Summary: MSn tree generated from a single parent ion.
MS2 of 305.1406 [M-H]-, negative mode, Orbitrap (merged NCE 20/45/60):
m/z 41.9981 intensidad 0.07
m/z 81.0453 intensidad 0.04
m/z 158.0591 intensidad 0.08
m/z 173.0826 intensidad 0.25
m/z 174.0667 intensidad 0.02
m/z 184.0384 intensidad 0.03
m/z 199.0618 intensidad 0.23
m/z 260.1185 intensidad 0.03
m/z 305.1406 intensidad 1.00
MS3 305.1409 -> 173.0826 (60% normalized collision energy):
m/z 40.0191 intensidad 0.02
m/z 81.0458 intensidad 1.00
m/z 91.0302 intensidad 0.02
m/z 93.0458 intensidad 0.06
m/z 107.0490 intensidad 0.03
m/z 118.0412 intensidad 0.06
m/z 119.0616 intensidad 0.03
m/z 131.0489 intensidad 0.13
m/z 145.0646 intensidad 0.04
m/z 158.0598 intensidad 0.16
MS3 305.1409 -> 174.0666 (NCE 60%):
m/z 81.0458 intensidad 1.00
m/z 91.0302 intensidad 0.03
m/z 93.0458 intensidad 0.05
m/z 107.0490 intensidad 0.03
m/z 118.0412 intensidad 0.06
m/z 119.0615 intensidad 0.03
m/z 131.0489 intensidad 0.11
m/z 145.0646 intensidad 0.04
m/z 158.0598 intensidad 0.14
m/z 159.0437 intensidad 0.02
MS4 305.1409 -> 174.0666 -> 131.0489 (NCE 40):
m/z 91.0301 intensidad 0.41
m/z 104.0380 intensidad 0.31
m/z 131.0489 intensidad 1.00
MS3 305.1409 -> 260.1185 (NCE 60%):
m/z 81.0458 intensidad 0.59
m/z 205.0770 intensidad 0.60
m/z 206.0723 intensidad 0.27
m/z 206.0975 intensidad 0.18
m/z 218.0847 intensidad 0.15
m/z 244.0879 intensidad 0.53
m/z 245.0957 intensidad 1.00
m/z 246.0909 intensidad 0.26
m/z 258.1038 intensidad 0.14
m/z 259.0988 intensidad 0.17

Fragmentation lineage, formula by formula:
C18H17N4O- -(C9H8O)-> C9H9N4-
C18H17N4O- -(CH3NO)-> C17H14N3-
So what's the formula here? C18H18N4O. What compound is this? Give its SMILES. Cc1ccc(C)c(C(=O)Nc2ccc(-n3ccnc3C)nc2)c1.
